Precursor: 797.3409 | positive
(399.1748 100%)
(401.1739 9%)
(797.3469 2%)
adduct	[2M+H]+
formula	C22H26N2O3S
instrument	Bruker timsTOF Pro 2
collision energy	20 eV
ccs	289.1
